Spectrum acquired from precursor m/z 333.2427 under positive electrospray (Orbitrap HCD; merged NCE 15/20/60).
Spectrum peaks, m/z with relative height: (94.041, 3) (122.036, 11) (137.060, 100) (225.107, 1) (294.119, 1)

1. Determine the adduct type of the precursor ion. [M+H]+
2. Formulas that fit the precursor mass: C21H32O3 (+0.8 ppm), C14H32N6OS (-1.2 ppm), C19H34F2S (+1.5 ppm), C18H33FO4 (-2.6 ppm), C16H33ClN4O (+3.4 ppm); 6 CHNOPSFCl formulas within 5 ppm
3. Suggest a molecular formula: C21H32O3
4. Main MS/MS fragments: 137.060 C8H9O2+; 122.036 C7H6O2+
5. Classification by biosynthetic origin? Polyketides / Aromatic polyketides / Catechols with side chains
6. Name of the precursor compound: 10-Shogaol
7. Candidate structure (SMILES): CCCCCCCCCC=CC(=O)CCc1ccc(O)c(OC)c1
